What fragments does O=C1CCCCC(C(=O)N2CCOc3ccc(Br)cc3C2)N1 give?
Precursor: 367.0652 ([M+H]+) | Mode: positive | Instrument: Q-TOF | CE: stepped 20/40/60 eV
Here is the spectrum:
367.0660 100 C16H20BrN2O3+
112.0761 99 C6H10NO+
228.0025 50 C9H11BrNO+
84.0808 34 C5H10N+
183.1134 20 C9H15N2O2+
69.0702 19 C5H9+
72.0445 15 C3H6NO+
67.0545 15 C5H7+
95.0496 9 C6H7O+
94.0652 8 C6H8N+
132.0571 8 C9H8O+
149.0840 7 C9H11NO+
339.0693 5 C15H20BrN2O2+
70.0652 4 C4H8N+
138.0915 2 C8H12NO+
65.0389 2 C5H5+
CCS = 176.8
